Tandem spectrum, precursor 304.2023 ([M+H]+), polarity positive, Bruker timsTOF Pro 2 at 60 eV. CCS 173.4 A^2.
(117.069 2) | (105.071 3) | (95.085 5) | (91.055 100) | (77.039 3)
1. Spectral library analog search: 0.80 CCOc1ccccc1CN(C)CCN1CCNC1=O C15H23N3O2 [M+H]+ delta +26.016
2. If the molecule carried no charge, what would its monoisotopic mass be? 303.1947
3. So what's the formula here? C17H25N3O2
4. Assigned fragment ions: 95.085 C7H11+; 91.055 C7H7+
5. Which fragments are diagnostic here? 91.055 = benzyl/tropylium; 77.039 = phenyl
6. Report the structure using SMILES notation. CNC(=O)NCC(=O)NCC1(Cc2ccccc2)CCCC1
